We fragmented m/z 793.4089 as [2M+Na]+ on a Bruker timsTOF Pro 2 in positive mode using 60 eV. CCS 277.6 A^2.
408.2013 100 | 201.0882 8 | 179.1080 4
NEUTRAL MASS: 385.2114
FORMULA: C20H27N5O3
FRAGMENTS: 408.2013 C20H27N5NaO3+, 179.1080 C11H15O2+
SMILES: COc1ccc(C(C)NC(=O)N2CCN(c3ncccn3)CC2)c(C)c1OC
NAME: N-[1-(3,4-dimethoxy-2-methylphenyl)ethyl]-4-(pyrimidin-2-yl)piperazine-1-carboxamide
